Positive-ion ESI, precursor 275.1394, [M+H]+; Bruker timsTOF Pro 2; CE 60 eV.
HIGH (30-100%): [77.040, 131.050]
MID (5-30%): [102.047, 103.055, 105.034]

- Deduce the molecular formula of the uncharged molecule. C15H18N2O3
- Which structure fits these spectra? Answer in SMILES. CC1OCCN(Cc2cc3ccccc3o2)C1C(N)=O
